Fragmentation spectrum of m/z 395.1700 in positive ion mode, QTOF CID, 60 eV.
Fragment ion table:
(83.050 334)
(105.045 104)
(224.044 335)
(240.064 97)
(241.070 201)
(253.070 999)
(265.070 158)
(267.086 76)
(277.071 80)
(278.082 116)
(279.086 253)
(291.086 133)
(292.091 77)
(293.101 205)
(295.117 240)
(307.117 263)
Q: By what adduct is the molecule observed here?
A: [M+H]+
Q: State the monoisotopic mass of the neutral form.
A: 394.1617
Q: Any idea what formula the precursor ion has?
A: C19H22F3N4O2+
Q: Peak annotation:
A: 307.117 C15H14F3N4+; 295.117 C14H14F3N4+; 293.101 C14H12F3N4+; 279.086 C13H10F3N4+; 253.070 C11H8F3N4+; 241.070 C10H8F3N4+; 224.044 C10H5F3N3+; 83.050 C5H7O+
Q: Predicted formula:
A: C19H21F3N4O2
Q: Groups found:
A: aniline nitrogen; pyridine; morpholine; pyrimidine; trifluoromethyl
Q: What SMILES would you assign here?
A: CC1(C)CN(c2cc(C(F)(F)F)nc(-c3cccnc3)n2)CC2(CCOC2)O1
